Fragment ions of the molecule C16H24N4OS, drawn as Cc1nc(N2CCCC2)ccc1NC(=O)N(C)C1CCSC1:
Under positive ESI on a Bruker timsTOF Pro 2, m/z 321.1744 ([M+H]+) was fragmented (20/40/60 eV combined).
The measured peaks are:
strong (>30%): 204.1139 [C11H14N3O+]
medium (5-30%): 133.0403 [C7H5N2O+] 162.0668 [C8H8N3O+] 202.0982 [C11H12N3O+] 321.1750 [C16H25N4OS+]
weak (<5%): 105.0452 [C6H5N2+] 174.0669 [C9H8N3O+]
Ion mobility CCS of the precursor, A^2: 182.7
